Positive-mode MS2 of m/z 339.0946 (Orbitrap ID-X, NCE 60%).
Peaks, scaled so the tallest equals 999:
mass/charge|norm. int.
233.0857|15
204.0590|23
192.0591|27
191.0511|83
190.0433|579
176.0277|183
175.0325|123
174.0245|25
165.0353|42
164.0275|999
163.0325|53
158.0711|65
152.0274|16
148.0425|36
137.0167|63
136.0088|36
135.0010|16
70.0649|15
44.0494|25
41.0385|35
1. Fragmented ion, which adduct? [M+H]+
2. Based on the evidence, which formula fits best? C14H18N4O2S2
3. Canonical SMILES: CN(CC1CN(c2ncnc3ccsc23)C1)S(=O)(=O)C1CC1
